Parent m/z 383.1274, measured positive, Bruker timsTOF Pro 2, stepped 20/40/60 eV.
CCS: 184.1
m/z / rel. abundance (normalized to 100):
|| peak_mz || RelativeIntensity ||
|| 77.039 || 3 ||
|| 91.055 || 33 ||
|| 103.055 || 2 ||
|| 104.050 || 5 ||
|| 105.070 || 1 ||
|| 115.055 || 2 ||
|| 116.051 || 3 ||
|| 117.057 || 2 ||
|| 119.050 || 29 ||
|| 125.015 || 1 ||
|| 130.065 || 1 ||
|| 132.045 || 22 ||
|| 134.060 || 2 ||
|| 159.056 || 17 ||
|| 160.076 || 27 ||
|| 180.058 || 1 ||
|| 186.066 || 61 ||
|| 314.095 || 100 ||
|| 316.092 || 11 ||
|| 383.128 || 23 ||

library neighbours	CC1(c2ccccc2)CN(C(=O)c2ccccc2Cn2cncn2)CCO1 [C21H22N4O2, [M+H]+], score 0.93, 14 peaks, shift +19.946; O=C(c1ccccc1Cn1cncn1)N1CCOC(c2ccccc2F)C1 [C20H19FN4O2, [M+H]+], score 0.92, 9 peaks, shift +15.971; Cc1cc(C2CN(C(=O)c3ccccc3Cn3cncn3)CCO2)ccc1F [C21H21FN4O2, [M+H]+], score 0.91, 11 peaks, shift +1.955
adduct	[M+H]+
formula	C20H19ClN4O2
smiles	O=C(c1ccccc1Cn1cncn1)N1CCOC(c2cccc(Cl)c2)C1
